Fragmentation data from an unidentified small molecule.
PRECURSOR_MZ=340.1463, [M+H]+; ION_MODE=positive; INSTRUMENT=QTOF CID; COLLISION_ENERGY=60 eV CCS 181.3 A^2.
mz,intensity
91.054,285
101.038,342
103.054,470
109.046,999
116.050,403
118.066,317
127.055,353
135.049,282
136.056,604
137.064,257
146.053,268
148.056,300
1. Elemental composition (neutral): C19H18FN3O2
2. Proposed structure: N#Cc1cccc(CNC(=O)N2CCOC(c3cccc(F)c3)C2)c1
